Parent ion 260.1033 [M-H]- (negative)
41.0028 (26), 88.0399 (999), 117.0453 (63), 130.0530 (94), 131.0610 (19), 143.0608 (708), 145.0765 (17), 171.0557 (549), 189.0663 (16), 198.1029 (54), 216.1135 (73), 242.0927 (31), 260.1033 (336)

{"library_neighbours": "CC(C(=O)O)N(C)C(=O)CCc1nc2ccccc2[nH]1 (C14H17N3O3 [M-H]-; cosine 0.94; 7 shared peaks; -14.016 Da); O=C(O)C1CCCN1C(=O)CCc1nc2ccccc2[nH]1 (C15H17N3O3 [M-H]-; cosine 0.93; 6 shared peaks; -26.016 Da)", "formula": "C13H15N3O3", "precursor_ion": "C13H14N3O3-", "fragments": "216.1135 C12H14N3O-; 171.0557 C10H7N2O-; 143.0608 C9H7N2-; 130.0530 C8H6N2-; 88.0399 C3H6NO2-", "smiles": "CC(NC(=O)CCc1nc2ccccc2[nH]1)C(=O)O", "instrument": "Orbitrap ID-X", "collision_energy": "merged NCE 20/30/60"}
